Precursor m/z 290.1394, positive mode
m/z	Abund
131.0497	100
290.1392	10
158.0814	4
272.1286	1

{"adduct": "[M+H]+", "formula": "C16H19NO4", "fragments": "158.0814 C7H12NO3+; 131.0497 C9H7O+", "smiles": "c1oc2ccccc2c1CN1CCCC(O)C1C(=O)OC", "instrument": "Bruker timsTOF Pro 2", "collision_energy": "20 eV", "ccs": "165.3"}
